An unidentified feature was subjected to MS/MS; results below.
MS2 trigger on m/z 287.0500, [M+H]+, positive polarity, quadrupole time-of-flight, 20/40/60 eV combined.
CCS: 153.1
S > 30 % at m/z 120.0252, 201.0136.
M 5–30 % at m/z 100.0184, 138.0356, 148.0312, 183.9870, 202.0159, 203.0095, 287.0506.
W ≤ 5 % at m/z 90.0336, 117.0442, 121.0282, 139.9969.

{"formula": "C11H11FN2O4S", "smiles": "CC(CC(=O)O)NS(=O)(=O)c1cccc(F)c1C#N", "name": "(3R)-3-(2-cyano-3-fluorobenzenesulfonamido)butanoic acid"}
